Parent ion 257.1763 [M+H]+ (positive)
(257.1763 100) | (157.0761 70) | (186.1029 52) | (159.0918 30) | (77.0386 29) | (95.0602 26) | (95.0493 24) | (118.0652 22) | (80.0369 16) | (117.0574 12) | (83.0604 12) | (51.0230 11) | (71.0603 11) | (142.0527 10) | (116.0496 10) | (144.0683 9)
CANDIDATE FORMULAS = C15H20N4 (+0.9 ppm), C12H21FN4O (-3.6 ppm)
FORMULA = C15H20N4
FRAGMENTS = 118.0652 C8H8N+; 77.0386 C6H5+
SMILES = CCN(c1ccccc1)c1cc(=NC)n(C)c(C)n1
INSTRUMENT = Orbitrap ID-X, MSn scans merged into one pseudo-MS2
COLLISION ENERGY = merged NCE 20/40/60/75
